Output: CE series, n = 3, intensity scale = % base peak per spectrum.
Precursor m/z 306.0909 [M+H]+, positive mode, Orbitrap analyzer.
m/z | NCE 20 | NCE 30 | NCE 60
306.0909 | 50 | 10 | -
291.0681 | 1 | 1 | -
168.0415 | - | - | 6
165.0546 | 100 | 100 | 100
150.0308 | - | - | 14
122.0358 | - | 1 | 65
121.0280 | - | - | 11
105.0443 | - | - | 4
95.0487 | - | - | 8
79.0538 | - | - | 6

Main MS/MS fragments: 165.0546 C9H9O3+; 121.0280 C7H5O2+
Determine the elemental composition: C14H15N3O3S
Resolved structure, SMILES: COc1cccc(C(=O)Nc2nnc(C3CC3)s2)c1OC
